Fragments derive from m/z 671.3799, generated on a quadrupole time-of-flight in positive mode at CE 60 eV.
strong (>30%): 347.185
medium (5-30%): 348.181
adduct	[2M+Na]+
formula	C19H24N4O
smiles	Cn1cc(CNc2ccc(C(=O)N3CC4CCCC4C3)cc2)cn1
name	4-[(3aR,6aS)-octahydrocyclopenta[c]pyrrole-2-carbonyl]-N-[(1-methyl-1H-pyrazol-4-yl)methyl]aniline
